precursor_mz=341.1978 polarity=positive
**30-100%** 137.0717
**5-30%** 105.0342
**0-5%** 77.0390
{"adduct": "[M+H]+", "formula": "C19H24N4O2", "smiles": "Cc1nn(C)c(C)c1C(=O)NC1CCN(C(=O)c2ccccc2)CC1", "instrument": "Bruker timsTOF Pro 2", "collision_energy": "40 eV", "ccs": "183.3"}
